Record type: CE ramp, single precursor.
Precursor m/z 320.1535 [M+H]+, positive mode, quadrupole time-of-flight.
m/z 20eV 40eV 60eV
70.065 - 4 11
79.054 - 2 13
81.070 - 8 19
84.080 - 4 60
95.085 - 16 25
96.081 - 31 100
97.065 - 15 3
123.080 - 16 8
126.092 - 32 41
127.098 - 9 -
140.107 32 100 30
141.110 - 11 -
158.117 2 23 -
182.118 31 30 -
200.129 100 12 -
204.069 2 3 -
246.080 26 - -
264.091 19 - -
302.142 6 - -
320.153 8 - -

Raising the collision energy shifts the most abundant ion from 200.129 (C10H18NO3+) to 96.081 (C6H10N+).
FRAGMENTS: 264.091 C10H18NO5S+; 246.080 C10H16NO4S+; 200.129 C10H18NO3+; 182.118 C10H16NO2+; 158.117 C8H16NO2+; 140.107 C8H14NO+; 126.092 C7H12NO+; 123.080 C8H11O+
FORMULA: C14H25NO5S
SMILES: CC(C)(C)S(=O)(=O)CC(=O)N1CCCC(CCC(=O)O)C1
